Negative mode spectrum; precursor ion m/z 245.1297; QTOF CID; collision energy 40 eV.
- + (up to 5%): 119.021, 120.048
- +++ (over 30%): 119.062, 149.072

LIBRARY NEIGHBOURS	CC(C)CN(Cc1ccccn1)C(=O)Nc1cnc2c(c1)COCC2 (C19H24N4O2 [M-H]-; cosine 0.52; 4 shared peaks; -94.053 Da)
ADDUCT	[M-H]-
NEUTRAL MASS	246.1368
CANDIDATE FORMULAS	C14H18N2O2 (+0.6 ppm), C9H19ClN6 (+4.1 ppm), C9H18F4N2O (+5.9 ppm); 8 CHNOPSFCl formulas within 10 ppm
FORMULA	C14H18N2O2
RDBE	7
SMILES	CC1(C)CC1C(=O)Nc1cnc2c(c1)COCC2
